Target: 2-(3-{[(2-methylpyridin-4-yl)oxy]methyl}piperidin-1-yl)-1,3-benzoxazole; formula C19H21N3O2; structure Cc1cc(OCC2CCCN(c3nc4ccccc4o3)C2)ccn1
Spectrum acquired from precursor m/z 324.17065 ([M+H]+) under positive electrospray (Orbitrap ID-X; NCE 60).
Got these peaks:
'79.05410': 3 / '81.06975': 7 / '110.05988': 2 / '120.04428': 5 / '135.05519': 4 / '147.05513': 12 / '161.07080': 100 / '173.07095': 4 / '187.08643': 8 / '215.11786': 37
